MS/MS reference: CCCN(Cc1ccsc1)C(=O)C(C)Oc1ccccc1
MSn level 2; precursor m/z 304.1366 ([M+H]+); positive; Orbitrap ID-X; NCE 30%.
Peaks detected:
m/z 97.0102 1.00 <C5H5S+>; 72.0804 0.20 <C4H10N+>; 111.0259 0.07 <C6H7S+>; 121.0644 0.06 <C8H9O+>; 125.0415 0.04 <C7H9S+>; 86.0960 0.02 <C5H12N+>; 154.0681 0.02 <C8H12NS+>; 126.0494 0.02.
